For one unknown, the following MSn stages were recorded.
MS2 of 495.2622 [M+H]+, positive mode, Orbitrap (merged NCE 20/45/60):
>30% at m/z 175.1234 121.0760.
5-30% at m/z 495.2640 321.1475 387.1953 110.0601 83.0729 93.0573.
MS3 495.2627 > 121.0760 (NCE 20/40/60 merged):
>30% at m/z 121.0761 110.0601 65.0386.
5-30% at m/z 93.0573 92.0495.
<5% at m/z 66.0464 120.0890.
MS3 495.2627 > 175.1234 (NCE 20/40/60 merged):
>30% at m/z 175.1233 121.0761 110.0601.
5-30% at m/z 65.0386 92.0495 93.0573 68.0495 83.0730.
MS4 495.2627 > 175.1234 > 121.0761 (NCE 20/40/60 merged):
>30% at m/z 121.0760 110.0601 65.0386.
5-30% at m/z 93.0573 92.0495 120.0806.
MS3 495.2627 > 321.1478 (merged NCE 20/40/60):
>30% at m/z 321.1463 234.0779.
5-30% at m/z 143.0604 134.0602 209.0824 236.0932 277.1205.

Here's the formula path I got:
C28H31N8O+ -(C21H22N6O)-> C7H9N2+
C28H31N8O+ -(C17H16N6O)-> C11H15N2+ -(C4H6)-> C7H9N2+
C28H31N8O+ -(C11H14N2)-> C17H17N6O+
What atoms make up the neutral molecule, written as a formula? C28H30N8O
Structure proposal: c1cncc(CN2CCC(n3ncc4c(N5CCOCC5)nc(-c5ccc6[nH]ccc6c5)nc43)CC2)c1
